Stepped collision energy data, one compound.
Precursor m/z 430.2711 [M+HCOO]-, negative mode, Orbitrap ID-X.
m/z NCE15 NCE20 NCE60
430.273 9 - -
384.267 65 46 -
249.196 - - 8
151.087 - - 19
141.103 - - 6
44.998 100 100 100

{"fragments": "384.267 C23H34N3O2-", "formula": "C23H35N3O2", "name": "N-[2-(CYCLOHEX-1-EN-1-YL)ETHYL]-2-[1-(3,4,5-TRIMETHYL-1H-PYRROLE-2-CARBONYL)PIPERIDIN-4-YL]ACETAMIDE", "smiles": "Cc1[nH]c(C(=O)N2CCC(CC(=O)NCCC3=CCCCC3)CC2)c(C)c1C"}
